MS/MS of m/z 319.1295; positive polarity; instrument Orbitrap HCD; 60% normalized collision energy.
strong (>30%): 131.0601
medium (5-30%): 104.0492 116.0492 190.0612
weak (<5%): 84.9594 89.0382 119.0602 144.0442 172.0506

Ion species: [M+H]+. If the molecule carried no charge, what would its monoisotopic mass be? 318.1229. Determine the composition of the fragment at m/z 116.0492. C8H6N+. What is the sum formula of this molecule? C17H14N6O. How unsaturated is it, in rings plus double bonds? 14. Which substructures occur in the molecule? amide; benzene ring; pyridine; imidazole; pyrazole. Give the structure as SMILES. c12ccccc1nc(CNC(=O)c1cc(-c3ccncc3)n[nH]1)[nH]2.
